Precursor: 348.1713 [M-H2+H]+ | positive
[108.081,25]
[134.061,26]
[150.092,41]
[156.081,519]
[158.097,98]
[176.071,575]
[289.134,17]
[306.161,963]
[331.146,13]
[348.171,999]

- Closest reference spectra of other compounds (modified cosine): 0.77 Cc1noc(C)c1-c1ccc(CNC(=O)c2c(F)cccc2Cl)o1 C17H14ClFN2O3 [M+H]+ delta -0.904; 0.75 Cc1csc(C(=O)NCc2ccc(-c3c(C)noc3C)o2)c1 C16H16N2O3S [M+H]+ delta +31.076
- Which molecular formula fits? C21H23N3O2
- What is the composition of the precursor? C21H22N3O2+
- Fragment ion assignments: 306.161 C19H20N3O+; 176.071 C10H10NO2+; 156.081 C11H10N+
- Compound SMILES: CC(=O)Nc1cc(C(=O)NCc2cccc(N3CC=CC3)c2)ccc1C
- MS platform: Bruker timsTOF Pro 2
- Collision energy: 20 eV
- CCS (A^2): 194.2
